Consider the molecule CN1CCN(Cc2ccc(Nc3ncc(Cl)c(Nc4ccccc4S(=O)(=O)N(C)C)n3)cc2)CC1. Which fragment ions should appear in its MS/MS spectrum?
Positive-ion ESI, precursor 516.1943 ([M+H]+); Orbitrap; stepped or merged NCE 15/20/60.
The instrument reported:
Abundant (>30%)	191.024 288.101 307.075 416.094
Less abundant (5-30%)	104.049 116.049 138.001 150.001 204.033 216.033 271.098 272.106 287.094 371.037
Low abundance (<5%)	181.089 323.070
